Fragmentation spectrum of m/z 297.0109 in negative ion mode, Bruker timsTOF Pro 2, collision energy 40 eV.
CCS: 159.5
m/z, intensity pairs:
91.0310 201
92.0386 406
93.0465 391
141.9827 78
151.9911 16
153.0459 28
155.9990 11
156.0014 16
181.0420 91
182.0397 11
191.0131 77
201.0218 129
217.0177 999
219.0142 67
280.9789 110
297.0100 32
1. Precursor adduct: [M-H]-
2. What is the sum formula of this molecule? C12H11ClN2O3S
3. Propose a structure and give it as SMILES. COc1ccc(Cl)cc1S(=O)(=O)Nc1cccnc1
